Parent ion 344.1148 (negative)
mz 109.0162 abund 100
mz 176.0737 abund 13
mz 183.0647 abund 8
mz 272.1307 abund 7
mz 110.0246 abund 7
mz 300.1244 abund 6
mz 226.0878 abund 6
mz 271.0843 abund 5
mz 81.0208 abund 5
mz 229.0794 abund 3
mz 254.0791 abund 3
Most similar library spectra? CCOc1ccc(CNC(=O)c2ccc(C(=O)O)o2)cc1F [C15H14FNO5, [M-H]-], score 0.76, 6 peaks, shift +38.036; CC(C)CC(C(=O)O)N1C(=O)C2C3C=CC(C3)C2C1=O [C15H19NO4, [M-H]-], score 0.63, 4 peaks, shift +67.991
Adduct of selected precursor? [M-H]-
Formulas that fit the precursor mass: C18H19NO6 (+2.4 ppm), C14H18F3N5S (-4.1 ppm), C10H23N3O8S (+4.3 ppm), C13H23ClF3N3S (-9.4 ppm); 63 CHNOPSFCl formulas within 10 ppm
Proposed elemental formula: C18H19NO6
Identify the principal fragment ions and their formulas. 300.1244 C17H18NO4-; 272.1307 C16H18NO3-; 226.0878 C14H12NO2-; 176.0737 C10H10NO2-; 110.0246 C5H4NO2-
Inferred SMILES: CCOc1cc2c(cc1CNC(=O)c1ccc(C(=O)O)o1)OC(C)C2
Which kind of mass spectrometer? Bruker timsTOF Pro 2
Collision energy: 40 eV
CCS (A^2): 196.7
